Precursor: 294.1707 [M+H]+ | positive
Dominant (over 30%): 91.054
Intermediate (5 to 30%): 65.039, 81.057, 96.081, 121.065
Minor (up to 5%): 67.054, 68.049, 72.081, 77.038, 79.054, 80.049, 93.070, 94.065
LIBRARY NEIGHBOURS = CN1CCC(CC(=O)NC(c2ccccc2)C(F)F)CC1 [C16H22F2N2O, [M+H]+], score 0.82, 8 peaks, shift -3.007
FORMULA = C16H23NO4
DIAGNOSTIC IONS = 91.054 = benzyl/tropylium; 77.038 = phenyl
SMILES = COCC1(O)CCN(C(=O)Cc2ccccc2OC)CC1
INSTRUMENT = Bruker timsTOF Pro 2
COLLISION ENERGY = 60 eV
CCS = 167.9
